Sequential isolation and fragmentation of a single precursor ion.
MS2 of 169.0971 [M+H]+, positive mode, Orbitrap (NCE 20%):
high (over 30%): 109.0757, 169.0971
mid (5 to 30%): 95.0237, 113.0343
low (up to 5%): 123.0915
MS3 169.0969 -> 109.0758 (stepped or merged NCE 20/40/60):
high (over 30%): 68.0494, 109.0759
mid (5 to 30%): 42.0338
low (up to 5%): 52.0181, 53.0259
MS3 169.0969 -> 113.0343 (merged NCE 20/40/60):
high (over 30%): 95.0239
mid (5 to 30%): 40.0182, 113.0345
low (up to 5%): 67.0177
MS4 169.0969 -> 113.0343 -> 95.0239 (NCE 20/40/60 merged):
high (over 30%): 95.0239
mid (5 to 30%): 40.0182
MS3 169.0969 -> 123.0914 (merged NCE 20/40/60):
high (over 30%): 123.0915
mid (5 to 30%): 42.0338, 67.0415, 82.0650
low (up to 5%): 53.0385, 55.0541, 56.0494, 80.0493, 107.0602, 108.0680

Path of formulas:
C8H13N2O2+ -(C2H4O2)-> C6H9N2+
C8H13N2O2+ -(C4H8)-> C4H5N2O2+ -(H2O)-> C4H3N2O+
C8H13N2O2+ -(CH2O2)-> C7H11N2+
Formula	C8H12N2O2
Smiles	Cc1nn(C)cc1CCC(=O)O
